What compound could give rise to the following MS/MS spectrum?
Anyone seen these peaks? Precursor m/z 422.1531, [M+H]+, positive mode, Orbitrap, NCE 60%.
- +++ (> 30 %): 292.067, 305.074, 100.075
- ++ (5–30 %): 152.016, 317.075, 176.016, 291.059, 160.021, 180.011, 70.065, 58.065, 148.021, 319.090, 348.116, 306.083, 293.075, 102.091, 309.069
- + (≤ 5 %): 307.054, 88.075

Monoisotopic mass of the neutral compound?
421.1460
Determine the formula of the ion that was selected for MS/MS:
C23H24N3O3S+
What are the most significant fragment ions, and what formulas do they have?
319.090 C19H15N2OS+; 317.075 C19H13N2OS+; 305.074 C18H13N2OS+; 292.067 C17H12N2OS+; 291.059 C17H11N2OS+; 100.075 C5H10NO+; 70.065 C4H8N+; 58.065 C3H8N+
Which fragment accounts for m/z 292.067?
C17H12N2OS+
Neutral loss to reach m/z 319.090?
C4H9NO2
Diagnostic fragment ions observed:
100.075 = methylene-morpholinium
Write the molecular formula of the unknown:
C23H23N3O3S
Ring/double-bond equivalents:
14
Which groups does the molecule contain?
tertiary amine, benzene ring, pyridine, morpholine, thiophene
Translate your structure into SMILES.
c1cc2oc(-c3cc4sccc4cn3)cc(=NO)c2cc1CCCN1CCOCC1
So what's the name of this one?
Foliglurax
